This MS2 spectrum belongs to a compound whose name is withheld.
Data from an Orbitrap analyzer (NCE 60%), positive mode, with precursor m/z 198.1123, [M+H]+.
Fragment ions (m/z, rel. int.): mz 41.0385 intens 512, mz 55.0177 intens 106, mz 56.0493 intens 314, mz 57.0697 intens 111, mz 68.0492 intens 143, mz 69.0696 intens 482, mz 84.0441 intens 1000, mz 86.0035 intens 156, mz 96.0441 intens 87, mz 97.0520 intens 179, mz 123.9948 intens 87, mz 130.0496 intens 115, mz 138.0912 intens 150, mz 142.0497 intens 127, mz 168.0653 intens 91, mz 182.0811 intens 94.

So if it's [M+H]+, the molecule itself is 198.1123 - 1.0073 = 197.1050 Da.
Note: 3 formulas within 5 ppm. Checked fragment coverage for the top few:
C8H17F2NS +0.2 ppm, 49%
C10H15NO3 -0.9 ppm, 94%
C5H16ClN5O +3.5 ppm, 3%
m/z 84.0441 -> C4H6NO+ (from C10H15NO3); no match within C8H17F2NS.
Assigned: C10H15NO3; ppm error -0.9; rings + double bonds 4.
Going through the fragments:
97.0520 C5H7NO+, loss of C5H9O2
84.0441 C4H6NO+, loss of C6H10O2
69.0696 C5H9+, loss of C5H7NO3
56.0493 C3H6N+, loss of C7H10O3
41.0385 C3H5+, loss of C7H11NO3
Final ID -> C1C(=O)N(C2CCCC2)CC1C(=O)O | C10H15NO3
